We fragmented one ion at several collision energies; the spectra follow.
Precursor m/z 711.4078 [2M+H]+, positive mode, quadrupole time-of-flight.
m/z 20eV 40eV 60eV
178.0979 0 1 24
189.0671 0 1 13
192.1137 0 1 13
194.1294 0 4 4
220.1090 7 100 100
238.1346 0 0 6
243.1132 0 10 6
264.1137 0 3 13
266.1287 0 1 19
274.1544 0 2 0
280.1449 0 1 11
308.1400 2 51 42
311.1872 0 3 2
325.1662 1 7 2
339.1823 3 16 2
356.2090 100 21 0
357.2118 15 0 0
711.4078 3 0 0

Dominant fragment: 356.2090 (C19H26N5O2+) at low energy, 220.1090 (C11H14N3O2+) at high energy.
fragments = 356.2090 C19H26N5O2+; 339.1823 C19H23N4O2+; 308.1400 C18H18N3O2+; 280.1449 C17H18N3O+; 266.1287 C16H16N3O+; 264.1137 C16H14N3O+; 243.1132 C14H15N2O2+; 220.1090 C11H14N3O2+
formula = C19H25N5O2
smiles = Cc1cc(CN)cc(NC(=O)C2CCC(=O)N(C)C2c2cnn(C)c2)c1
name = N-[3-(aminomethyl)-5-methylphenyl]-1-methyl-2-(1-methyl-1H-pyrazol-4-yl)-6-oxopiperidine-3-carboxamide
